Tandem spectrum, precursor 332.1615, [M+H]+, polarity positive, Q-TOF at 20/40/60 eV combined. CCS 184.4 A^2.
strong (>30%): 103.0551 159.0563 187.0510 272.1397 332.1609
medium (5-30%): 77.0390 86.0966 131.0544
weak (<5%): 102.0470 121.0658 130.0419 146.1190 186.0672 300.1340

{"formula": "C17H21N3O4", "groups": "ester; amide; methoxy; benzene ring", "name": "methyl 4-methyl-2-[2-(4-oxo-3,4-dihydrophthalazin-1-yl)acetamido]pentanoate", "smiles": "COC(=O)C(CC(C)C)NC(=O)Cc1n[nH]c(=O)c2ccccc12"}
